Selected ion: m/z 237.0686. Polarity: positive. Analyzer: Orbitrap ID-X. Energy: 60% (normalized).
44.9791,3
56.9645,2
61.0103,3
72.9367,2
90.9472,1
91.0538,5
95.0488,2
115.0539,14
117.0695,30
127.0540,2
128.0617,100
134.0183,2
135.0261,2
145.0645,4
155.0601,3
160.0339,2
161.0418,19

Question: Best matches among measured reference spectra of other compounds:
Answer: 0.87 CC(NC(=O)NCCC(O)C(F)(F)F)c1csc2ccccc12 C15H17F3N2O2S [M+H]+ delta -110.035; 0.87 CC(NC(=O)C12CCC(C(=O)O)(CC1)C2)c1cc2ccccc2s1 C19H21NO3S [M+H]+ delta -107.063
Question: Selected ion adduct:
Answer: [M+H]+
Question: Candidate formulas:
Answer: C6H13ClN6S (+1.0 ppm), C11H12N2O2S (-2.6 ppm), C6H12F4N2OS (+2.9 ppm), C9H6F2N6 (-3.7 ppm), C13H13ClO2 (+3.9 ppm); 11 CHNOPSFCl formulas within 5 ppm
Question: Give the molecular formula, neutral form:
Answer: C11H12N2O2S
Question: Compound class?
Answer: 1-benzothiophenes
Question: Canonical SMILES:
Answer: CC(c1cc2ccccc2s1)N(O)C(N)=O
Question: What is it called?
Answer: Zileuton
